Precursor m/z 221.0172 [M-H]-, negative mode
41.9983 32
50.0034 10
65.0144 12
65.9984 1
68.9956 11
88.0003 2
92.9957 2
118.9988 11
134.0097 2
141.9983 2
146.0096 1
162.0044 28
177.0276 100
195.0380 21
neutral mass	222.0252
formula	C7H5F3N2O3
precursor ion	C7H4F3N2O3-
fragments	177.0276 C6H4F3N2O-; 162.0044 C5HF3N2O-; 68.9956 CF3-
groups	carboxylic acid; methoxy; pyrimidine; trifluoromethyl
name	2-METHOXY-4-(TRIFLUOROMETHYL)PYRIMIDINE-5-CARBOXYLIC ACID
smiles	COc1ncc(C(=O)O)c(C(F)(F)F)n1
instrument	Orbitrap ID-X, MSn scans merged into one pseudo-MS2
collision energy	merged NCE 15/20/40/60
